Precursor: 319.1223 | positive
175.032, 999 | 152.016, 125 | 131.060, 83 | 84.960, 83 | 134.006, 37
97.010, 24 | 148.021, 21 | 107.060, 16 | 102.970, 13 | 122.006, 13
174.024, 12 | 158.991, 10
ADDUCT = [M+H]+
CANDIDATE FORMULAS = C15H18N4O2S (-0.1 ppm), C12H22ClF3N2S (+1.9 ppm), C11H21ClF2N2O4 (-2.4 ppm), C12H16F2N4O4 (+3.3 ppm); 29 CHNOPSFCl formulas within 5 ppm
FORMULA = C15H18N4O2S
SMILES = O=C(NCc1nccnc1-c1cccs1)NC1CCOCC1
INSTRUMENT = Orbitrap ID-X
COLLISION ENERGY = NCE 60%
